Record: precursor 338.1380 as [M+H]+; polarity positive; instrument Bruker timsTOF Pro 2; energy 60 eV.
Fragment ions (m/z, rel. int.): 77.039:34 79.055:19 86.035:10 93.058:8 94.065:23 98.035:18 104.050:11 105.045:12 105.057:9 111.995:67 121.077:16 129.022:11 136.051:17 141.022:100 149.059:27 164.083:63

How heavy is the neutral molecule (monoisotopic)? 337.1306. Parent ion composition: C15H21ClN5O2+. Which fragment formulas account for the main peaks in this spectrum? 164.083 C8H10N3O+, 141.022 C6H6ClN2+, 111.995 C5H3ClN+. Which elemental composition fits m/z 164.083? C8H10N3O+. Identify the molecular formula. C15H20ClN5O2. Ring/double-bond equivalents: 8. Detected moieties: alcohol, aniline nitrogen, pyridine, aryl chloride. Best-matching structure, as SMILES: CCn1c(C2CC(O)C(CNc3ncccc3Cl)C2)n[nH]c1=O.
